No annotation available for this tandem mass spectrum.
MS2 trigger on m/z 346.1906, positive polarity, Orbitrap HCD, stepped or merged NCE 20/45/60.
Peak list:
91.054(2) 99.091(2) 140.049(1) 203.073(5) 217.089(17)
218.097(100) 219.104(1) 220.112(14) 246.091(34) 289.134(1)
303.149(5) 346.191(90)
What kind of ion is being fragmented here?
[M+H]+
State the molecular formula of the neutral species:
C22H23N3O
What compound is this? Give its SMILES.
Cc1cccc(-c2cc(C(=O)N3CCN(C)CC3)c3ccccc3n2)c1
